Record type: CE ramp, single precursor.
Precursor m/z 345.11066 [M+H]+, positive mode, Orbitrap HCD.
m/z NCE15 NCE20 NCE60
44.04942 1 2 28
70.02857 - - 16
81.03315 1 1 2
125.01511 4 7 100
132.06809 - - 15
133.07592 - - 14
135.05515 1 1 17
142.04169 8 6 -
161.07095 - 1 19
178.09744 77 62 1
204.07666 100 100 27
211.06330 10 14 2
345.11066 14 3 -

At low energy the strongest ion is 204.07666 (C10H10N3O2+), but at high energy 125.01511 (C7H6Cl+) outgrows it.
{"formula": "C17H17ClN4O2", "smiles": "O=C(NCCn1cc(-c2ccoc2)cn1)NCc1ccc(Cl)cc1"}
